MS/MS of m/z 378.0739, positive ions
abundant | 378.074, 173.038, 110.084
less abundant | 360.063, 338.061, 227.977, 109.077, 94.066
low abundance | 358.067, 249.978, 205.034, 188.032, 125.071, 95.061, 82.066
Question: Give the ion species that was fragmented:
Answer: [M+H]+
Question: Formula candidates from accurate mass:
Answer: C12H8F5N7O2 (+1.8 ppm), C14H14F3N3O4S (+2.4 ppm), C9H12F5N7O2S (-7.2 ppm), C8H15Cl2F2N9O2 (-7.3 ppm), C18H6F3N7 (+7.8 ppm); 152 CHNOPSFCl formulas within 10 ppm
Question: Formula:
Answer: C14H14F3N3O4S
Question: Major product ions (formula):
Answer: 360.063 C14H13F3N3O3S+; 338.061 C14H13FN3O4S+; 110.084 C6H10N2+; 109.077 C6H9N2+; 94.066 C6H8N+
Question: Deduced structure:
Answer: Cc1nn(C)c(C)c1S(=O)(=O)Nc1ccc(C(=O)O)c(C(F)(F)F)c1
Question: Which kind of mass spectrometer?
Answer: Bruker timsTOF Pro 2
Question: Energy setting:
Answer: stepped 20/40/60 eV
Question: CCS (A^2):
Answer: 177.6
